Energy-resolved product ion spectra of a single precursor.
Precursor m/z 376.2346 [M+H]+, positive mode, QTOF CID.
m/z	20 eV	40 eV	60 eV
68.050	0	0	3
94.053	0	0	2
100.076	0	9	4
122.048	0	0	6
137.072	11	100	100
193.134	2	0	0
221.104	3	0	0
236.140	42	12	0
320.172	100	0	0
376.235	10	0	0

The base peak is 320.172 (C15H22N5O3+) when the collision energy is low and 137.072 (C7H9N2O+) when it is high.
Annotate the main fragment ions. 320.172 C15H22N5O3+; 236.140 C12H18N3O2+; 137.072 C7H9N2O+. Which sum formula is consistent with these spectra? C19H29N5O3. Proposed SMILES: COC1CC(c2nnc(C)o2)N(C(=O)c2cc(C(C)C)n(C(C)(C)C)n2)C1.
